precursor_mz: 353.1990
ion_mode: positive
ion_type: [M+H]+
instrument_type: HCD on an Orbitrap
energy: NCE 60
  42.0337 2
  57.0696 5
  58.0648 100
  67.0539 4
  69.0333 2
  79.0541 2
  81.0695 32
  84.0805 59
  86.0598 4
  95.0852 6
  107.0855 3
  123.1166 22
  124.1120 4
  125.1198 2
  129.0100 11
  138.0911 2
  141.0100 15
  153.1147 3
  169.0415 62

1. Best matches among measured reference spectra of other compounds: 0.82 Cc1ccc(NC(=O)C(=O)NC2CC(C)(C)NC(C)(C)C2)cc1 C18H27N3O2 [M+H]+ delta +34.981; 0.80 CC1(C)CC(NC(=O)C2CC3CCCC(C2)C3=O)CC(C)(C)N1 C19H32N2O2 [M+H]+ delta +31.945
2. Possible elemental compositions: C10H25FN10OS (-0.1 ppm), C19H29ClN2O2 (-0.1 ppm), C15H27F3N4S (+2.5 ppm), C12H26ClFN8O (+4.3 ppm), C17H28N4O2S (-4.5 ppm); 17 CHNOPSFCl formulas within 5 ppm
3. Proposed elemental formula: C19H29ClN2O2
4. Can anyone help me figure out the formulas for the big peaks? 169.0415 C9H10ClO+; 129.0100 C6H6ClO+; 123.1166 C9H15+; 95.0852 C7H11+; 84.0805 C5H10N+; 81.0695 C6H9+; 58.0648 C3H8N+; 57.0696 C4H9+
5. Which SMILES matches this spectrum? CC1(C)CC(NC(=O)C(C)(C)Oc2ccc(Cl)cc2)CC(C)(C)N1
